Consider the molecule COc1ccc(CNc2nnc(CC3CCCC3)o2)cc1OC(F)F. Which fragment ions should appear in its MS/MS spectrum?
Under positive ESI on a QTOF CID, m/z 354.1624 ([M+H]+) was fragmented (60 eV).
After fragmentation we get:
> 30 %: m/z 137.060 [C8H9O2+]	187.058 [C9H9F2O2+]
5–30 %: m/z 94.042	122.037	125.040
≤ 5 %: m/z 77.039 [C6H5+]	91.055	105.034 [C7H5O+]	139.056
